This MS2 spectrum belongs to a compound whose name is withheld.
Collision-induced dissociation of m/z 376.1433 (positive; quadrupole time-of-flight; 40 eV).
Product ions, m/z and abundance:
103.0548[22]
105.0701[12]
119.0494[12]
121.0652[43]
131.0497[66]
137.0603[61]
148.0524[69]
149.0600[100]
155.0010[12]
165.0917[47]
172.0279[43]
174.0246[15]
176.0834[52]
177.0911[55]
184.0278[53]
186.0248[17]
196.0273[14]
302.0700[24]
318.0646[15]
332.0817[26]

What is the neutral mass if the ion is [M+H]+? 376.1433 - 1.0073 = 375.1360 Da.
formula_candidates=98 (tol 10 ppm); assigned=C19H22ClN3O3; error=+2.8 ppm; rdbe=10
Fragment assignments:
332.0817 C16H15ClN3O3+, loss of C3H8
184.0278 C7H7ClN3O+, loss of C12H16O2
177.0911 C11H13O2+, loss of C8H10ClN3O
172.0279 C6H7ClN3O+, loss of C13H16O2
165.0917 C10H13O2+, loss of C9H10ClN3O
149.0600 C9H9O2+, loss of C10H14ClN3O
137.0603 C8H9O2+, loss of C11H14ClN3O
131.0497 C9H7O+, loss of C10H16ClN3O2
121.0652 C8H9O+, loss of C11H14ClN3O2
Give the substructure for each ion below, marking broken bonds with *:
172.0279 *N(*)c1ncc(C(N)=O)cc1Cl
165.0917 *c1cc(OCC)c(OCC)cc1*
Formula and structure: C19H22ClN3O3; CCOc1cc2c(cc1OCC)CN(c1ncc(C(N)=O)cc1Cl)CC2
